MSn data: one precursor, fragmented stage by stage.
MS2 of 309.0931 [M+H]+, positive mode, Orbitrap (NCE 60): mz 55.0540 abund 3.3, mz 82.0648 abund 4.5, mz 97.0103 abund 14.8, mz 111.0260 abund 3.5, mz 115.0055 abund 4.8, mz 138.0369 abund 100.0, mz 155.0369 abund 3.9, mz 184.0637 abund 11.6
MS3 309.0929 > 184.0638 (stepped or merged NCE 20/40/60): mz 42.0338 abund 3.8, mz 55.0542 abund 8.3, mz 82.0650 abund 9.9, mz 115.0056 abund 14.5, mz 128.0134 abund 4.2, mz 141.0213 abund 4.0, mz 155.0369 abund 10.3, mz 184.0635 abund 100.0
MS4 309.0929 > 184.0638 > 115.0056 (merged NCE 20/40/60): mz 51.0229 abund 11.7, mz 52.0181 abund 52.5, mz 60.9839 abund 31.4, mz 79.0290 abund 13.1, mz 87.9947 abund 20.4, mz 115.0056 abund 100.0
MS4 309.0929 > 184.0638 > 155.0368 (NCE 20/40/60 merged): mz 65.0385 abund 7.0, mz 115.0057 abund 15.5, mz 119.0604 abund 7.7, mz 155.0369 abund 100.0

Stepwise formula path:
C14H18ClN4S+ -(C6H7NS)-> C8H11ClN3+ -(C4H7N)-> C4H4ClN2+
C14H18ClN4S+ -(C6H7NS)-> C8H11ClN3+ -(CH3N)-> C7H8ClN2+
Q: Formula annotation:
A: C14H17ClN4S
Q: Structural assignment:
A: Clc1cnn(CC2CN(Cc3nc4c(s3)CCC4)C2)c1
